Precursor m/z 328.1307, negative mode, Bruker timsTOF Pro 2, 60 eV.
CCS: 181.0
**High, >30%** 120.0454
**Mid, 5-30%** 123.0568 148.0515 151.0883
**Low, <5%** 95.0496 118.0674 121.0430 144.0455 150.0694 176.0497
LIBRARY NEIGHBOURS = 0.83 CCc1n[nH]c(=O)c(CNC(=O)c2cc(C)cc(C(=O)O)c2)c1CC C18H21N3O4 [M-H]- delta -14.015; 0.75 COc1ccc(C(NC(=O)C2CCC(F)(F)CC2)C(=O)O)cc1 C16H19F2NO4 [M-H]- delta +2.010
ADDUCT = [M-H]-
FORMULA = C17H19N3O4
FRAGMENTS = 151.0883 C8H11N2O-; 148.0515 C7H6N3O-; 144.0455 C9H6NO-; 123.0568 C6H7N2O-; 120.0454 C7H6NO-; 118.0674 C8H8N-; 95.0496 C6H7O-
GROUPS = carboxylic acid; amide; benzene ring
SMILES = O=C(NCc1c(CC)c(CC)n[nH]c1=O)c1cccc(C(=O)O)c1
